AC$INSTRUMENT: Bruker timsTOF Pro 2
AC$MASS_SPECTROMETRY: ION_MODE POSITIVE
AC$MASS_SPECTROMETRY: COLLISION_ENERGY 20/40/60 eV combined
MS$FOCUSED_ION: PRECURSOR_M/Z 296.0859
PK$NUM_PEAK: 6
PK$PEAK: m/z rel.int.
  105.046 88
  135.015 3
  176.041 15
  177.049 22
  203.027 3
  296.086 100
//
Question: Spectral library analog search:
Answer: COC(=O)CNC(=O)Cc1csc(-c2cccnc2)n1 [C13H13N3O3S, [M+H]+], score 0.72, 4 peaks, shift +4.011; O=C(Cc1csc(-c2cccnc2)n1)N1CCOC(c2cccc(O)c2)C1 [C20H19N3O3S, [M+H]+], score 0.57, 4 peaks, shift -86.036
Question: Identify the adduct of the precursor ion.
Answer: [M+H]+
Question: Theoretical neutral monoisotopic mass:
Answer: 295.0779
Question: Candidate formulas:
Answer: C10H18ClF4NS (+0.6 ppm), C16H13N3OS (+2.3 ppm), C9H17ClF3NO4 (-4.1 ppm), C10H18ClN3O3S (+9.8 ppm), C16H10FN3O2 (+9.9 ppm); 43 CHNOPSFCl formulas within 10 ppm
Question: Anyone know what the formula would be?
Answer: C16H13N3OS
Question: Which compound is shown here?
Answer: 4-methyl-N-phenyl-2-(pyridin-4-yl)-1,3-thiazole-5-carboxamide
Question: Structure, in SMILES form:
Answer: Cc1nc(-c2ccncc2)sc1C(=O)Nc1ccccc1
